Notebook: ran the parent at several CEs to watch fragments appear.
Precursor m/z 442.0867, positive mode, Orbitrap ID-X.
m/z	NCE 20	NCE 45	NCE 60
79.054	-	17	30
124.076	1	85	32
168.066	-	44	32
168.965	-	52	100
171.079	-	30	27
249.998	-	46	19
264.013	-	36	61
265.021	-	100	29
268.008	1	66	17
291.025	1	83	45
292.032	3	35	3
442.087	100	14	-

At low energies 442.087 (C20H21BrN5O2+) dominates the spectrum; 168.965 (C7H6Br+) does so at high energies.
What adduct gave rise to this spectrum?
[M+H]+
Which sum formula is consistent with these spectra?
C20H20BrN5O2
Elucidated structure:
C(c1cccc(Br)c1)c1nnc2n1CCN(C(=O)c1noc3c1CCCC3)C2
